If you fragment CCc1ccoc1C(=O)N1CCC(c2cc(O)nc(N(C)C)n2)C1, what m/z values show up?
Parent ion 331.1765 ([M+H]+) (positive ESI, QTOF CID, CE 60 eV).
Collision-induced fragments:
123.0447 999 C7H7O2+
122.0598 20 C7H8NO+
108.0210 29
105.0340 90 C7H5O+
95.0496 234 C6H7O+
94.0655 28 C6H8N+
94.0416 30 C4H4N3+
77.0391 84 C6H5+
67.0546 27 C5H7+
